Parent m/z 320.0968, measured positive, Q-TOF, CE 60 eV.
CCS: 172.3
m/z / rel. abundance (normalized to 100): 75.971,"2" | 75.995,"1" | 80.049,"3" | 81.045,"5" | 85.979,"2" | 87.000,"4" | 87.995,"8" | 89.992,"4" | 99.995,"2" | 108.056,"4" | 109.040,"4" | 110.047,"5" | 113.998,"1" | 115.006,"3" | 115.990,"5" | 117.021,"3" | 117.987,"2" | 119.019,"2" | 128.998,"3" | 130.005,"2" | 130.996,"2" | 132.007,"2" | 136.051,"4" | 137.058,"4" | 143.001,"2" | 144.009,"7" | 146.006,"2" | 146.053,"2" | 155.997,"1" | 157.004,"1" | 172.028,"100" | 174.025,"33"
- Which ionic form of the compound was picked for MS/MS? [M+H]+
- Molecular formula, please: C16H15ClFN3O
- Name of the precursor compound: 4-chloro-5-[4-(4-fluorophenyl)-1,2,3,6-tetrahydropyridin-1-yl]-2-methyl-2,3-dihydropyridazin-3-one
- Output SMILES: Cn1ncc(N2CC=C(c3ccc(F)cc3)CC2)c(Cl)c1=O
